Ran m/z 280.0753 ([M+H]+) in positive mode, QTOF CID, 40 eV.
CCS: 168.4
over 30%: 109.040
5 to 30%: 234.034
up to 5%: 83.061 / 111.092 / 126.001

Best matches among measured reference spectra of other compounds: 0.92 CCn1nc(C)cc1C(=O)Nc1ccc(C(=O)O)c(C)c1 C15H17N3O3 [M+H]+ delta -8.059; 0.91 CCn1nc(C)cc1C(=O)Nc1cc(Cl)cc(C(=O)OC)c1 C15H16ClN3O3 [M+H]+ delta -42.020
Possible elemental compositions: C12H13N3O3S (+0.9 ppm), C15H9F4N (+3.3 ppm), C13H6FN7 (+4.1 ppm), C9H12ClF2N5O (-6.5 ppm), C10H12F3N3OS (+9.7 ppm); 40 CHNOPSFCl formulas within 10 ppm
State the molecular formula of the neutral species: C12H13N3O3S
What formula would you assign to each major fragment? 234.034 C10H8N3O2S+, 126.001 C5H4NOS+, 109.040 C5H5N2O+
Top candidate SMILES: CCn1nc(C)cc1C(=O)Nc1cc(C(=O)O)cs1
